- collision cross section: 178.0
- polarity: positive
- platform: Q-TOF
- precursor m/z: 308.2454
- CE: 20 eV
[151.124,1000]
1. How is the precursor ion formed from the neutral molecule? [M+H]+
2. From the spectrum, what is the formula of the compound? C16H29N5O
3. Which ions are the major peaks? 151.124 C9H15N2+
4. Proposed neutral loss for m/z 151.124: C7H15N3O
5. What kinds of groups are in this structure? tertiary amine; urea; piperazine; pyrazole
6. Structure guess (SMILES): CN(C)C(=O)N1CCN(Cc2cn(C)nc2C(C)(C)C)CC1
